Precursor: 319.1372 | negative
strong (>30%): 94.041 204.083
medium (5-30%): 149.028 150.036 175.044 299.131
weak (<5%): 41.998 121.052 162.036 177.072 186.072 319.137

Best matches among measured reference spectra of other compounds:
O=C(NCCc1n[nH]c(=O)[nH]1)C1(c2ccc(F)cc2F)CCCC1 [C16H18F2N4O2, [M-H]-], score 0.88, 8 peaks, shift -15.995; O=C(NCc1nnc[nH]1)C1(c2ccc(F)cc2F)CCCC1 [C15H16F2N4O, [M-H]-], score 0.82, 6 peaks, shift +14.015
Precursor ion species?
[M-H]-
Chemical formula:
C16H18F2N4O
Functional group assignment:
amide; benzene ring; aryl fluoride
SMILES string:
CC(NC(=O)C1(c2ccc(F)cc2F)CCCC1)c1ncn[nH]1
Instrument:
Orbitrap ID-X, MSn scans merged into one pseudo-MS2
Collision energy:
NCE 15/20/40/60 merged
